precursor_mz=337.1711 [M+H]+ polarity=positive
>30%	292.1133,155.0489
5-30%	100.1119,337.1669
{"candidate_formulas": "C21H21FN2O (+0.1 ppm), C18H22F2N2O2 (-3.3 ppm), C9H24F3N6O2P (-3.6 ppm); 21 CHNOPSFCl formulas within 5 ppm", "formula": "C21H21FN2O", "smiles": "CN(C)C(CNC(=O)c1ccc2ccccc2c1)c1ccc(F)cc1", "instrument": "Orbitrap ID-X", "collision_energy": "NCE 20"}
